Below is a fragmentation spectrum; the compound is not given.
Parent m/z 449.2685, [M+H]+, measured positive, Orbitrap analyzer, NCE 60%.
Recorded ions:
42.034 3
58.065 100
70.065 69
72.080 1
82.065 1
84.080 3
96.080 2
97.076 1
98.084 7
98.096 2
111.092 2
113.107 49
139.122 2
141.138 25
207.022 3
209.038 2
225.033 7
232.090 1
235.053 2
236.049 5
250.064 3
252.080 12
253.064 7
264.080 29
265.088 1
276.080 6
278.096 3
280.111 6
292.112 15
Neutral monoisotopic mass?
448.2620
Any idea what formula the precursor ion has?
C22H37N6O2S+
List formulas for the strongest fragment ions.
264.080 C12H14N3O2S+, 141.138 C8H17N2+, 113.107 C6H13N2+, 70.065 C4H8N+, 58.065 C3H8N+
Which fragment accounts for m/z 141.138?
C8H17N2+
How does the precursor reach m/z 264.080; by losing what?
C10H23N3
Identify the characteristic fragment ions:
58.065 = dimethyliminium
Which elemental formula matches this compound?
C22H36N6O2S
Ring/double-bond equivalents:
8
What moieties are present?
ester, tertiary amine, aniline nitrogen, piperazine, thiophene, pyrimidine
Can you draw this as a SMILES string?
CCOC(=O)c1sc2nc(CN(C)C)nc(N(C)CCCN3CCN(C)CC3)c2c1C
